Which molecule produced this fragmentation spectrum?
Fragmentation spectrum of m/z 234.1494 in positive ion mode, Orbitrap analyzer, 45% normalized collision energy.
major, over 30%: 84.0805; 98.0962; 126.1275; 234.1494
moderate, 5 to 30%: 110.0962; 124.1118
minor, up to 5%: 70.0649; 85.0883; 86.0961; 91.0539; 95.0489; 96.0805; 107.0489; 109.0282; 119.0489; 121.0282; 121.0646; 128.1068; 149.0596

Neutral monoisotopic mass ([M+H]+): 234.1494 - 1.0073 = 233.1421 Da
The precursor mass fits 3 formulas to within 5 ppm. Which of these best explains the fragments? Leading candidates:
C7H19N7S -0.6 ppm, 44%
C14H19NO2 +2.3 ppm, 100%
C11H20FNO3 -2.6 ppm, 93%
Fragment-based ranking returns C14H19NO2; error = +2.3 ppm, RDBE = 6.
Annotated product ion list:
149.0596 C9H9O2+, loss of piperidine (C5H11N)
126.1275 C8H16N+, loss of C6H4O2
124.1118 C8H14N+, loss of C6H6O2
110.0962 C7H12N+, loss of C7H8O2
98.0962 C6H12N+, loss of C8H8O2
84.0805 C5H10N+, loss of C9H10O2; tetrahydropyridinium (piperidine type)
Which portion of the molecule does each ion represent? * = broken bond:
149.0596 *CC1COc2ccccc2O1
126.1275 *CC(*)CN1CCCCC1
124.1118 *CC(*)CN1CCCCC1
110.0962 *C(*)CN1CCCCC1
Answer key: Piperoxan (C14H19NO2); SMILES c1ccc2c(c1)OCC(CN1CCCCC1)O2
FYI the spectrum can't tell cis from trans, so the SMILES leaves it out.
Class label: Benzo-1,4-dioxanes
